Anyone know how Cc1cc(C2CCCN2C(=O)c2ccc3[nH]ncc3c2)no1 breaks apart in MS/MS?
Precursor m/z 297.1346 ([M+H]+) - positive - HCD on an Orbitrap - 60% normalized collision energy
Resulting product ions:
90.0341; 141 = C6H4N+ / 107.0607; 21 = C6H7N2+ / 117.0452; 86 = C7H5N2+ / 135.0558; 311 = C7H7N2O+ / 145.0402; 999 = C8H5N2O+ / 145.0513; 356
